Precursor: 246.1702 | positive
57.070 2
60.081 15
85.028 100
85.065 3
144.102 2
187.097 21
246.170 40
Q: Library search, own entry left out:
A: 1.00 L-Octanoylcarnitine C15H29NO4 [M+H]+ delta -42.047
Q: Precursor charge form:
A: [M]+
Q: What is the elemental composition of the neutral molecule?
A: C12H24NO4+
Q: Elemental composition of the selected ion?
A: C12H24NO4+
Q: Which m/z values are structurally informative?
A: 85.028 = acylcarnitine marker; 60.081 = protonated trimethylamine
Q: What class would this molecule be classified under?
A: Fatty acid esters
Q: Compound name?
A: Valerylcarnitine
Q: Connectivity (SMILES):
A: CCCCC(=O)OC(CC(=O)O)C[N+](C)(C)C
Q: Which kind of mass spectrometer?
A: Orbitrap ID-X
Q: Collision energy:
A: NCE 20%
